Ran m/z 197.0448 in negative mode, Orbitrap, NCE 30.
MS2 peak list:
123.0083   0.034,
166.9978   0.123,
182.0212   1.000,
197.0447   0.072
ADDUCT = [M-H]-
NEUTRAL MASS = 198.0528
FRAGMENTS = 182.0212 C8H6O5-, 166.9978 C7H3O5-, 123.0083 C6H3O3-
FORMULA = C9H10O5
RDBE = 5
GROUPS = ester, phenol, methoxy, benzene ring
SMILES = COC(=O)c1cc(O)c(O)c(OC)c1
NAME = m3OMG
REPORTED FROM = Crinodendron hookerianum, Acer rubrum
